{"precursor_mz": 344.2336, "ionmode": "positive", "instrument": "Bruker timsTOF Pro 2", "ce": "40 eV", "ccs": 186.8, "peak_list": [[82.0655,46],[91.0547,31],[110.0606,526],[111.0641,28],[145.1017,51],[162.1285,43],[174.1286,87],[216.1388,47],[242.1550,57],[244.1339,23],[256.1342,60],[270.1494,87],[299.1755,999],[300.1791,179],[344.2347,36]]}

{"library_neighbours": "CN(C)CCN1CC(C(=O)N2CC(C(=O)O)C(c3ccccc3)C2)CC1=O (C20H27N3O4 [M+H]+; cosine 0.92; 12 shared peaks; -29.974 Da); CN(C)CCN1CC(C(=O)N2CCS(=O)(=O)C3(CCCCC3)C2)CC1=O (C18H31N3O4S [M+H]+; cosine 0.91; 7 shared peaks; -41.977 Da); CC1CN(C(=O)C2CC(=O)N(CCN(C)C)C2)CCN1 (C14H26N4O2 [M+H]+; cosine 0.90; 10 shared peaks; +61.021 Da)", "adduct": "[M+H]+", "formula": "C20H29N3O2", "fragments": "299.1755 C18H23N2O2+; 270.1494 C17H20NO2+; 256.1342 C16H18NO2+; 174.1286 C12H16N+; 110.0606 C6H8NO+", "neutral_losses": "C2H7N (dimethylamine or ethylamine) to 299.1755", "rdbe": "8", "groups": "amide; lactam; tertiary amine; benzene ring; pyrrolidine", "smiles": "CN(C)CCN1CC(C(=O)N2CCC(Cc3ccccc3)C2)CC1=O"}
